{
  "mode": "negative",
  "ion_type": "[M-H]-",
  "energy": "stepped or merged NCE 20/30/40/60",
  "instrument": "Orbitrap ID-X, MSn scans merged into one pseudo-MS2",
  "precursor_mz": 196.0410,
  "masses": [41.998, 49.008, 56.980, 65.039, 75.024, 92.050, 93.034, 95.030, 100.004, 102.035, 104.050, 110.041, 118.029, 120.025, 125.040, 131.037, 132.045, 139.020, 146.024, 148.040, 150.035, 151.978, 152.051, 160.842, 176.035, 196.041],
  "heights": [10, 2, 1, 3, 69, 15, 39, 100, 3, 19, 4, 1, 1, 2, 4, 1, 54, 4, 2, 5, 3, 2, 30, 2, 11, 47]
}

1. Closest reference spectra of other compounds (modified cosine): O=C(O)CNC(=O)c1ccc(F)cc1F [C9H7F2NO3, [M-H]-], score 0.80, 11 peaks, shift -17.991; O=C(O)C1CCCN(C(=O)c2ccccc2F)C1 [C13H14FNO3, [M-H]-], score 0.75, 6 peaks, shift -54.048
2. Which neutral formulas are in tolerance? C5H7N7S (-0.4 ppm), C4H9ClFN5O (+1.6 ppm), C6H13Cl2N3 (-1.9 ppm), C9H8FNO3 (-2.8 ppm), C12H7NO2 (+3.0 ppm); 6 CHNOPSFCl formulas within 5 ppm
3. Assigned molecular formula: C9H8FNO3
4. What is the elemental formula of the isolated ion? C9H7FNO3-
5. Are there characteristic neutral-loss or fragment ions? 41.998 = cyanate
6. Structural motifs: carboxylic acid, amide, benzene ring, aryl fluoride
7. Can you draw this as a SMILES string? O=C(O)CNC(=O)c1ccccc1F
